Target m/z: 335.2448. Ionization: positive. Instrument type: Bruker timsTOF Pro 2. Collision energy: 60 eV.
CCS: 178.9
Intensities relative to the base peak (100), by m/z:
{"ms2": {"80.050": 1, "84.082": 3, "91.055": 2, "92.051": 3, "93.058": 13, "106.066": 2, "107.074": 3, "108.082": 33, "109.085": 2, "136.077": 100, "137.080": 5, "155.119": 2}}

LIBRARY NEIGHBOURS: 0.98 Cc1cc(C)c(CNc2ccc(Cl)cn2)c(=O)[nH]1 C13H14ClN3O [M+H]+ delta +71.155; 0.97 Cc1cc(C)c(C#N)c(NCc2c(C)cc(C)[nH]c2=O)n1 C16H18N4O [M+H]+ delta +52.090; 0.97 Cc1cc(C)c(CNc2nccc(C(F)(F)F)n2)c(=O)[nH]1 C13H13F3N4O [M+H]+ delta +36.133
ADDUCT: [M+H]+
FORMULA: C18H30N4O2
FRAGMENTS: 136.077 C8H10NO+, 108.082 C7H10N+, 107.074 C7H9N+, 93.058 C6H7N+, 84.082 C5H10N+
SMILES: CCN(CC)C1CCN(C(=O)NCc2c(C)cc(C)[nH]c2=O)CC1
